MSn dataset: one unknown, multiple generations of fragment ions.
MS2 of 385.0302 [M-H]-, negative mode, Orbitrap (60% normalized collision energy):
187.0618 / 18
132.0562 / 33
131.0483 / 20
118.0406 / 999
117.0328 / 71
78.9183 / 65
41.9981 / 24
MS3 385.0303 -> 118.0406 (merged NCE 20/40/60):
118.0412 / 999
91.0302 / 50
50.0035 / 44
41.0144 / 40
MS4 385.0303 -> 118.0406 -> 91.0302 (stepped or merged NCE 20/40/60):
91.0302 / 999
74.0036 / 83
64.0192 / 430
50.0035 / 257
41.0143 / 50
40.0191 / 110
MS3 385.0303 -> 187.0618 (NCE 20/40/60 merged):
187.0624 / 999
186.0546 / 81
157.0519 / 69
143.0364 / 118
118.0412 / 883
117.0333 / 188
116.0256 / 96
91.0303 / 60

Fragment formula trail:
C17H14BrN4O2- -(C11H10BrNO2)-> C6H4N3- -(CHN)-> C5H3N2-
C17H14BrN4O2- -(C8H7BrO)-> C9H7N4O-
Give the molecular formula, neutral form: C17H15BrN4O2
Give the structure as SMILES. O=C(c1ccc2[nH]cnc2n1)N1CCOC(c2ccc(Br)cc2)C1
What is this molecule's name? 2-(4-bromophenyl)-4-{3H-imidazo[4,5-b]pyridine-5-carbonyl}morpholine
